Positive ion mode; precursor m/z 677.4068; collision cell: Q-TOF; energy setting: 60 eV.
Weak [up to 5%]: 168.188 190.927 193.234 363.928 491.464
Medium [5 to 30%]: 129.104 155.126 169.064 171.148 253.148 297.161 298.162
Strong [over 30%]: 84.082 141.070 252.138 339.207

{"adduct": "[2M+H]+", "formula": "C21H26N2O2", "smiles": "C1CN(C2CN(C(=O)Cc3cccc4ccccc34)CC2C)CCO1"}
